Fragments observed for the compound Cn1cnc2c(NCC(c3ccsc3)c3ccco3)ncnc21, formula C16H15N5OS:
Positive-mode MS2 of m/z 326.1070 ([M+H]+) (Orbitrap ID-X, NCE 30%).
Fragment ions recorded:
strong (>30%): 150.0774 [C6H8N5+] 162.0774 [C7H8N5+]
medium (5-30%): 177.0370 [C10H9OS+]
weak (<5%): 93.0335 [C6H5O+] 109.0106 [C6H5S+] 149.0419 [C9H9S+] 258.0809 [C12H12N5S+] 326.1070 [C16H16N5OS+]
